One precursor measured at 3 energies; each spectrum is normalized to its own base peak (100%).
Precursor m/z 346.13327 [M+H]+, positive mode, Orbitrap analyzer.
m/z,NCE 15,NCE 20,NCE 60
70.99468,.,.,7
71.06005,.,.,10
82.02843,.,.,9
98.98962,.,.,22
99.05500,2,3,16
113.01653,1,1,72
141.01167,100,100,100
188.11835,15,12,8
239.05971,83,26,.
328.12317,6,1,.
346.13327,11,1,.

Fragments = 239.05971 C9H11N4O2S+, 188.11835 C11H14N3+, 141.01167 C5H5N2OS+, 113.01653 C4H5N2S+, 99.05500 C4H7N2O+, 71.06005 C3H7N2+
Formula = C16H19N5O2S
Smiles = CC(CC(=O)Nc1ccccc1C)=NNC(=O)Cc1csc(N)n1
